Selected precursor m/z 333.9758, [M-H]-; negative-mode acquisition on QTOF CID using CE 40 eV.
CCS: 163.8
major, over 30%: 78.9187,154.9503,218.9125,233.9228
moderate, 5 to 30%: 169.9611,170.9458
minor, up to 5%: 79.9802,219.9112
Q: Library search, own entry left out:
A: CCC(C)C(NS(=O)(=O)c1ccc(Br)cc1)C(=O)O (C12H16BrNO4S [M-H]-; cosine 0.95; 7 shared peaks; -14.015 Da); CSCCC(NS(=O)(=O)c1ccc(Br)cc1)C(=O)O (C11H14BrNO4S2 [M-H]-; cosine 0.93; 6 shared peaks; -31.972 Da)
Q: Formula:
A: C11H14BrNO4S
Q: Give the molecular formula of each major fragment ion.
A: 233.9228 C6H5BrNO2S-, 218.9125 C6H4BrO2S-, 154.9503 C6H4Br-, 78.9187 Br-
Q: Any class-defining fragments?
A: 78.9187 = bromide
Q: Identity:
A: 2-(4-bromobenzenesulfonamido)-3-methylbutanoic acid
Q: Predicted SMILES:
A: CC(C)C(NS(=O)(=O)c1ccc(Br)cc1)C(=O)O
